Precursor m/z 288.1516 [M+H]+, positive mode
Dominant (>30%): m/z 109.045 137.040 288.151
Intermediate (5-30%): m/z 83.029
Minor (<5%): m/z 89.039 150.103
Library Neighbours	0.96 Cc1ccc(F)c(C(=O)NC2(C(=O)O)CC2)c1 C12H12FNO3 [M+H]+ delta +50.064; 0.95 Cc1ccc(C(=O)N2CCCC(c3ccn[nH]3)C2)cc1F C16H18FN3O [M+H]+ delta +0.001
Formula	C16H18FN3O
Fragments	137.040 C8H6FO+, 109.045 C7H6F+
Diagnostic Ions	109.045 = fluorobenzyl
Rdbe	9
Smiles	Cc1ccc(F)cc1C(=O)N1CCCC(c2ccn[nH]2)C1
Name	1-(5-fluoro-2-methylbenzoyl)-3-(1H-pyrazol-5-yl)piperidine
Instrument	Bruker timsTOF Pro 2
Collision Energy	20/40/60 eV combined
Ccs	163.5
